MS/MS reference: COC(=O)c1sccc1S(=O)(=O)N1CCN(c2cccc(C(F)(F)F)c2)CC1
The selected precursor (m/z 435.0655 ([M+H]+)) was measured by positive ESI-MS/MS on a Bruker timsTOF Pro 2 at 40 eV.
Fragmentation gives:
strong (>30%): 188.069
medium (5-30%): 204.963 227.079 228.087 230.103
weak (<5%): 110.990 142.963 215.079 225.064 243.074 368.026
Collision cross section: 188.7
